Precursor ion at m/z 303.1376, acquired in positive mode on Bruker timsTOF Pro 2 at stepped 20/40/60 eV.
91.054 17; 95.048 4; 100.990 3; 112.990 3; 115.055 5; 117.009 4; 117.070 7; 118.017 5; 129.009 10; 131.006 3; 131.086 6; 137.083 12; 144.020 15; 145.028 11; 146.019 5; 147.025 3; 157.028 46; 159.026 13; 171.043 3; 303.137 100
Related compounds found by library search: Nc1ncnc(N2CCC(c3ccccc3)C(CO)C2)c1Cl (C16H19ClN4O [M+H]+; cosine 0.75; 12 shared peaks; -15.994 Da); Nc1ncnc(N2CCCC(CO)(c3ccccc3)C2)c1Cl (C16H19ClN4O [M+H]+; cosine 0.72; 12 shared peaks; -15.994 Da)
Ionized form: [M+H]+
Neutral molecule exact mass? 302.1298
Which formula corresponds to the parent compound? C16H19ClN4
Any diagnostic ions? 91.054 = benzyl/tropylium
Moieties: benzene ring; piperidine; pyrimidine; aryl chloride
Annotation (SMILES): CC1CC(c2ccccc2)CCN1c1ncnc(N)c1Cl
